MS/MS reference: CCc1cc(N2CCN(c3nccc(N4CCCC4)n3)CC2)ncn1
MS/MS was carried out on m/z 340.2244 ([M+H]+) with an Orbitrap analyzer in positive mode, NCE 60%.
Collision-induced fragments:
{"mzs": [123.0916, 135.0790, 150.1024, 166.0975, 176.1182, 191.1290, 217.1448], "intensities": [4, 5, 78, 5, 15, 100, 88]}
